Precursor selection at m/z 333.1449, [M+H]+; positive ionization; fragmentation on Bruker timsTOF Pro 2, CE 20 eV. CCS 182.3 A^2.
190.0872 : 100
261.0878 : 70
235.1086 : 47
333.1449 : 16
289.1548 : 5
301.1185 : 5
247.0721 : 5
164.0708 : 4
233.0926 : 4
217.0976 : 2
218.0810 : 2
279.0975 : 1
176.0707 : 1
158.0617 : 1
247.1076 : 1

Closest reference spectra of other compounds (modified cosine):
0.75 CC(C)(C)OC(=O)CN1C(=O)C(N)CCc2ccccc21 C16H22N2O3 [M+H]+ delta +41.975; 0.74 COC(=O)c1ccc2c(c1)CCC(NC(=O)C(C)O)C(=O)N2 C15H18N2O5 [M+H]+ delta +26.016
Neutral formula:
C17H20N2O5
Neutral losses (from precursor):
CH4O (methanol) to 301.1185, CO2 (carbon dioxide) to 289.1548
Molecular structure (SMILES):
COC(=O)c1ccc2c(c1)CCC(NC(=O)OCC1CC1)C(=O)N2
